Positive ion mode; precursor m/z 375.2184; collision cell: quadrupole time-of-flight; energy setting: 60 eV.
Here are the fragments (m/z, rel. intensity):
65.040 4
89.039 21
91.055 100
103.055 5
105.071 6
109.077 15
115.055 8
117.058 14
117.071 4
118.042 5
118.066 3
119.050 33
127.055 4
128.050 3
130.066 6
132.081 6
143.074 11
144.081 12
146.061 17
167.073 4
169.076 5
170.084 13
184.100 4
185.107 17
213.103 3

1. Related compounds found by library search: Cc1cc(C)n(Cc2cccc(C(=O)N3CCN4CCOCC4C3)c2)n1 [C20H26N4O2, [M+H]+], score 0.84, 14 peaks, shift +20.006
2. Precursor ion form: [M+H]+
3. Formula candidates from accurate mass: C23H26N4O (+1.2 ppm), C23H34S2 (+2.5 ppm), C12H26N10O4 (-7.3 ppm), C16H31N4O4P (+7.6 ppm), C17H30F4O4 (+8.3 ppm); 53 CHNOPSFCl formulas within 10 ppm
4. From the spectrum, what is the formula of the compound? C23H26N4O
5. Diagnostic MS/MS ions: 91.055 = benzyl/tropylium
6. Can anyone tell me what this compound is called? (3S,4R)-1-{3-[(3,5-dimethyl-1H-pyrazol-1-yl)methyl]benzoyl}-4-phenylpyrrolidin-3-amine
7. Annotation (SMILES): Cc1cc(C)n(Cc2cccc(C(=O)N3CC(N)C(c4ccccc4)C3)c2)n1
